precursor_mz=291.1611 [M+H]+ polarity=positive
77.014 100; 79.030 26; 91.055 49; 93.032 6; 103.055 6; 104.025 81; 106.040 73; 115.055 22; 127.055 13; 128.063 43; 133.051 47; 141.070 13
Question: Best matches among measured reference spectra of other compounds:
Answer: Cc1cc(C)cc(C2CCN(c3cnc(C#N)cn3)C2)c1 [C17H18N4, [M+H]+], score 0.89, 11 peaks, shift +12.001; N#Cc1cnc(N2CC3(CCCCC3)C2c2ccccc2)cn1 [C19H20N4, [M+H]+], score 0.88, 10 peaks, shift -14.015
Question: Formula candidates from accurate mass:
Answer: C18H18N4 (+2.3 ppm), C10H19F5N4 (+2.9 ppm), C12H23ClN4O2 (+9.9 ppm); 19 CHNOPSFCl formulas within 10 ppm
Question: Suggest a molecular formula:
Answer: C18H18N4
Question: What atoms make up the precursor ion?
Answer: C18H19N4+
Question: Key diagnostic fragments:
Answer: 91.055 = benzyl/tropylium
Question: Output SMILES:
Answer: N#Cc1cncc(N2CC(c3ccccc3)C3(CCC3)C2)n1
Question: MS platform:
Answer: Bruker timsTOF Pro 2
Question: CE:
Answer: 60 eV
Question: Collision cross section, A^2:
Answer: 175.7
